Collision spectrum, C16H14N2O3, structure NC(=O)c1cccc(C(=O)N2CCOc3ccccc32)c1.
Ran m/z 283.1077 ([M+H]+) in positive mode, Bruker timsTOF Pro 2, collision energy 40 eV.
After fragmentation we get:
m=148.040;h=1.00 <C8H6NO2+>
m=120.045;h=0.46 <C7H6NO+>
m=92.050;h=0.39 <C6H6N+>
m=103.019;h=0.26 <C7H3O+>
m=75.023;h=0.07 <C6H3+>
m=212.070;h=0.03 <C13H10NO2+>
m=134.061;h=0.02 <C8H8NO+>
Collision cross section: 164.2
